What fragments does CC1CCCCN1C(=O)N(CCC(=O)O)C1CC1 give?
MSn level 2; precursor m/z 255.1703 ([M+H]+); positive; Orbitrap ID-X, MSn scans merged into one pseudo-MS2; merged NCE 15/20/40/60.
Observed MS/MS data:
Peak m/z;RelativeIntensity %;Annotation
42.0338;5;C2H4N+
55.0541;67;C4H7+
70.0650;19;C4H8N+
81.0696;2;C6H9+
83.0853;17;C6H11+
98.0963;11;C6H12N+
100.1119;15;C6H14N+
112.0754;23;C6H10NO+
126.0910;100;C7H12NO+
144.1019;2;
255.1709;14;C13H23N2O3+
